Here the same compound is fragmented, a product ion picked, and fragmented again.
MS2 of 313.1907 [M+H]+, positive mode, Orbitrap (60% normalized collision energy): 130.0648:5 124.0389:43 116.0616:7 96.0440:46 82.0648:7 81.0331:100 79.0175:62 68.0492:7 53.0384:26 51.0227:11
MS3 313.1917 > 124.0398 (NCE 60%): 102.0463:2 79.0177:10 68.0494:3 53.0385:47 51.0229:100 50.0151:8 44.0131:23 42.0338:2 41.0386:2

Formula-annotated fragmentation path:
C19H25N2O2+ -(C13H19N)-> C6H6NO2+
formula	C19H24N2O2
smiles	CCN(CC)Cc1ccc(C(=O)NC2Cc3ccccc3C2)o1
